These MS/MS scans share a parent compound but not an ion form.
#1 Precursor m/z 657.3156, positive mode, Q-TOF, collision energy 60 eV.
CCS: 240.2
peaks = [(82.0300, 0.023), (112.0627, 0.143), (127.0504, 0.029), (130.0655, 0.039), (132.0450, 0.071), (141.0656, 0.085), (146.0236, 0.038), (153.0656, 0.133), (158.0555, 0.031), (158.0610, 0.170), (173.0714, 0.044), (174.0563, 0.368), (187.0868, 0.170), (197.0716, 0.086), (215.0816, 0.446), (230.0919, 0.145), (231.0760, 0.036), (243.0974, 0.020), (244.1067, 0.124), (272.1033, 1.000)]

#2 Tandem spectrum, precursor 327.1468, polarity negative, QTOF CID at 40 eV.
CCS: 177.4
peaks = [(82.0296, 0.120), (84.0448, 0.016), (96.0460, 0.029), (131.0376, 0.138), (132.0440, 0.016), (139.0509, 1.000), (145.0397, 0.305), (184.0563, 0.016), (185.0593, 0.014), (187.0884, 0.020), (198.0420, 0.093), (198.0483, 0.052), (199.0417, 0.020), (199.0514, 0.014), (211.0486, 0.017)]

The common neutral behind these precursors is 328.1542 from 657.3156 as [2M+H]+; 328.1541 from 327.1468 as [M-H]-.
1. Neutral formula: C17H20N4O3
2. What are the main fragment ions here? from the [M-H]- precursor, 145.0397 C8H5N2O-; 139.0509 C6H7N2O2-; 82.0296 C4H4NO-
3. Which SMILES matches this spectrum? Cn1c(CNc2ccccc2C(=O)NC2CC2)cc(=O)n(C)c1=O
